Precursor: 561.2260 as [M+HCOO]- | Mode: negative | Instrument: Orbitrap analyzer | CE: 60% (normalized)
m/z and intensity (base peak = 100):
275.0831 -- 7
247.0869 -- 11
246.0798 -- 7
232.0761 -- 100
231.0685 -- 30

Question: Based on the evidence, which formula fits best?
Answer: C31H28N6O2
Question: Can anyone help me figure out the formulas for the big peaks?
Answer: 275.0831 C17H11N2O2-; 247.0869 C16H11N2O-; 232.0761 C16H10NO-
Question: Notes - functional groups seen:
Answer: lactam; phenol; secondary amine; benzene ring; indole; imidazole
Question: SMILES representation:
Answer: C(NCc1[nH]c2ccccc2c1C1NC(=O)c2ccc(O)cc21)c1ccc2ccn(Cc3cn(C)cn3)c2c1
